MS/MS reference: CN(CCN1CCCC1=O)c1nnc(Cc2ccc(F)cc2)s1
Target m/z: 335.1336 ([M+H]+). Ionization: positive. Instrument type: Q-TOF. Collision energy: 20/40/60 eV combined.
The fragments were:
msms = [(69.034, 9, "C4H5O+"), (84.081, 10, "C5H10N+"), (112.077, 100, "C6H10NO+"), (250.081, 4, "C12H13FN3S+"), (335.134, 81, "C16H20FN4OS+")]
